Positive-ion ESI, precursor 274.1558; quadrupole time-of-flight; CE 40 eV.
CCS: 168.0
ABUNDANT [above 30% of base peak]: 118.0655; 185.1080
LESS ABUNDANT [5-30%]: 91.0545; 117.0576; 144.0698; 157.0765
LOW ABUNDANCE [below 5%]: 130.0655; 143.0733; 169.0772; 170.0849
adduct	[M+H]+
precursor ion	C15H20N3O2+
fragments	185.1080 C12H13N2+, 157.0765 C10H9N2+, 144.0698 C9H8N2+
formula	C15H19N3O2
rdbe	8
groups	amide, methoxy, benzene ring, imidazole
smiles	CCC(NC(=O)COC)c1nc(-c2ccccc2)c[nH]1
